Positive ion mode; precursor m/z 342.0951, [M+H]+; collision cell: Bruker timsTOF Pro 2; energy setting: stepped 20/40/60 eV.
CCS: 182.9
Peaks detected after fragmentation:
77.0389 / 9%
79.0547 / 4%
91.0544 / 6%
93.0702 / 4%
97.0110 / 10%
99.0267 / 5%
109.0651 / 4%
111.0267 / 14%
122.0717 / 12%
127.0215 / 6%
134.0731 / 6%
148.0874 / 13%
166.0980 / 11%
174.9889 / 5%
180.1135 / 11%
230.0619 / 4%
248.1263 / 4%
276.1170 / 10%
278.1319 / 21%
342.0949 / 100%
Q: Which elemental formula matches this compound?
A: C14H19N3O3S2
Q: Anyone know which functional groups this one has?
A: aniline nitrogen; sulfonamide; thiophene; pyrazole
Q: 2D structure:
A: Cc1cc(S(=O)(=O)Nc2cc(C3CCOCC3)[nH]n2)sc1C
